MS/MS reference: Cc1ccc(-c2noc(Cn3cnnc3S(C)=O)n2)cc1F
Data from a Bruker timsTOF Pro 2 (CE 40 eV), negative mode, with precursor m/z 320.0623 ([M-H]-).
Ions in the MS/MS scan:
| m/z | intensità [%] | assegnazione |
| :-: | :-: | :-: |
| 66.0103 | 6 | C2N3- |
| 87.9740 | 4 |  |
| 93.0207 | 21 |  |
| 114.9842 | 80 |  |
| 130.0079 | 28 | C3H4N3OS- |
| 204.0584 | 100 |  |
| 228.0685 | 6 | C11H7FN5- |
